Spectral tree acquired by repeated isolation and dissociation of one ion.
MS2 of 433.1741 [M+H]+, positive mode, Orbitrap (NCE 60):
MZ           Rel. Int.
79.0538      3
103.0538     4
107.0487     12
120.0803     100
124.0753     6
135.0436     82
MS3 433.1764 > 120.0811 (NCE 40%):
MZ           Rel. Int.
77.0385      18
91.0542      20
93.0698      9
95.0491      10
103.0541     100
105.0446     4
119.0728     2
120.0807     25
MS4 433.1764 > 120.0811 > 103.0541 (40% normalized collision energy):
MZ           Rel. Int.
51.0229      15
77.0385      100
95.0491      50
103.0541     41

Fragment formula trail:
C25H25N2O5+ -(C17H15NO5)-> C8H10N+ -(H3N)-> C8H7+
formula	C25H24N2O5
name	EiM08-08788
smiles	COc1cccc(NC(=O)C(Cc2ccccc2)NC(=O)C2COc3ccccc3O2)c1
